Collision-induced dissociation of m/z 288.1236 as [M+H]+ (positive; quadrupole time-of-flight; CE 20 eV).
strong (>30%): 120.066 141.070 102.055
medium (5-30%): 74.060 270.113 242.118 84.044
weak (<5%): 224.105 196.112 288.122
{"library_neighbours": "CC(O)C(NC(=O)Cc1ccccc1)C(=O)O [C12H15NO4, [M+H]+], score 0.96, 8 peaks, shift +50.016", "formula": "C16H17NO4", "smiles": "CC(O)C(NC(=O)Cc1cccc2ccccc12)C(=O)O"}
